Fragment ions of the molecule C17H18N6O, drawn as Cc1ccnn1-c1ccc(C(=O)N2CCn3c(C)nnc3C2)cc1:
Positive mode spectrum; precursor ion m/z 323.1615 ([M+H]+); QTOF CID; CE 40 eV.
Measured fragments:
dominant [>30%] | 185.0716 [C11H9N2O+]
intermediate [5-30%] | 116.0499 [C8H6N+], 157.0766 [C10H9N2+]
minor [<5%] | 130.0659 [C9H8N+]
Ion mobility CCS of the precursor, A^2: 186.3
